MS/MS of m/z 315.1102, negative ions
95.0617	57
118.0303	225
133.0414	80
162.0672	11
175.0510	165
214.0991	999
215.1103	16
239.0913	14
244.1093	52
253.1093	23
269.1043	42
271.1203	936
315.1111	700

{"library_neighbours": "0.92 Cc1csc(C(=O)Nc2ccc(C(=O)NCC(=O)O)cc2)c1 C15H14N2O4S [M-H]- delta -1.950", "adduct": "[M-H]-", "neutral_mass": "316.1172", "formula": "C15H16N4O4", "fragments": "271.1203 C14H15N4O2-; 214.0991 C12H12N3O-; 118.0303 C7H4NO-", "smiles": "c1cc(C(=O)NCC(=O)O)ccc1NC(=O)c1cc(C)nn1C", "name": "2-{[4-(1,3-dimethyl-1H-pyrazole-5-amido)phenyl]formamido}acetic acid", "instrument": "Bruker timsTOF Pro 2", "collision_energy": "stepped 20/40/60 eV", "ccs": "180.2"}
